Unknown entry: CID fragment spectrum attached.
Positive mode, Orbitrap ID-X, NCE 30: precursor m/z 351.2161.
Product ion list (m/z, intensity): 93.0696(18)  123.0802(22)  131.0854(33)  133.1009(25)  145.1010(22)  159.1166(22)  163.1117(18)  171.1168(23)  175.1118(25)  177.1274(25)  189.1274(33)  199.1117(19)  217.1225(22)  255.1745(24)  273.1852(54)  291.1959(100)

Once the [M+H]+ adduct is accounted for, M = 351.2161 - 1.0073 = 350.2088 Da.
Mass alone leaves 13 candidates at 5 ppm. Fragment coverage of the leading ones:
C20H30O5 -1.4 ppm, 91%
C21H31FOS +2.5 ppm, 64%
C13H27FN6O4 +3.0 ppm, 53%
Since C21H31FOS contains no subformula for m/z 291.1959, and C20H30O5 yields C18H27O3+, the latter is preferred.
Scoring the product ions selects C20H30O5 (mass error -1.4 ppm, RDBE 6).
Main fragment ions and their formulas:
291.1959 C18H27O3+, loss of acetic acid (C2H4O2)
273.1852 C18H25O2+, loss of C2H6O3
189.1274 C13H17O+, loss of C7H14O4
177.1274 C12H17O+, loss of C8H14O4
175.1118 C12H15O+, loss of C8H16O4
133.1009 C10H13+, loss of C10H18O5
131.0854 C10H11+, loss of C10H20O5
Product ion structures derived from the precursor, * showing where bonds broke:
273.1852 *C(=O)CCC(*)CCCCC1=C(CC=CCC)C(=O)CC1
189.1274 *CCCC1=C(CC=CCC)C(=O)CC1
177.1274 *CCC1=C(CC=CCC)C(=O)CC1
175.1118 *CCC1=C(CC=CCC)C(=O)CC1
All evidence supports C20H30O5 with the connectivity CCC=CCC1=C(CCCCC(CCC(=O)O)OC(C)=O)CCC1=O.
Compound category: Fatty Acyls / Fatty acids and conjugates
